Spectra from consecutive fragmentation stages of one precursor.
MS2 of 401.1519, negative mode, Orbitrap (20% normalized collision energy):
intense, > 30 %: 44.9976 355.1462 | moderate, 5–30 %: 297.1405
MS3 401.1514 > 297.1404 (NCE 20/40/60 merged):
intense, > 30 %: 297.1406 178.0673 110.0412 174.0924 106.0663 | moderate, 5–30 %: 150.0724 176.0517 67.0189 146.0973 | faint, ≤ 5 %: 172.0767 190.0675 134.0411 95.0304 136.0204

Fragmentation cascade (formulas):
C21H22FN2O5- -(C3H4O4)-> C18H18FN2O-
ADDUCT: [M+HCOO]-
FORMULA: C20H21FN2O3
SMILES: Fc1ccc(N2CC(CNC(=O)COc3ccc(C)cc3)CC2=O)cc1
